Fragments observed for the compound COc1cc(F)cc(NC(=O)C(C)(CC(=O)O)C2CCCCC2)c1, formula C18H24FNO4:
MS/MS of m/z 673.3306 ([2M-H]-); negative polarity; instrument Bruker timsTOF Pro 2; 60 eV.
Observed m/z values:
Dominant (over 30%):
140.052 [C7H7FNO-] 195.103 [C11H15O3-] 336.161 [C18H23FNO4-]
Intermediate (5 to 30%):
125.028 [C6H4FNO-] 151.113 [C10H15O-]
Minor (up to 5%):
112.017 [C5H4O3-] 177.092 [C11H13O2-]
CCS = 251.9
